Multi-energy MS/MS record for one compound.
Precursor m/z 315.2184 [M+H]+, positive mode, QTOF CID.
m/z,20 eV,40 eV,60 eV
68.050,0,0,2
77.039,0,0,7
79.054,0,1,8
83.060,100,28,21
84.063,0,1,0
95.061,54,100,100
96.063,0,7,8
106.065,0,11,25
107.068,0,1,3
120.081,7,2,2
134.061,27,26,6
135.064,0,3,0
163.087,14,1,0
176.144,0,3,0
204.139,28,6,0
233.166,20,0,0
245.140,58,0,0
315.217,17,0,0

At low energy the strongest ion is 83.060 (C4H7N2+), but at high energy 95.061 (C5H7N2+) outgrows it.
Q: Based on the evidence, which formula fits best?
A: C18H26N4O
Q: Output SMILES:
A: c1(NC(C)C(C)C)cccc(C(=O)NCc2cnn(C)c2)c1C
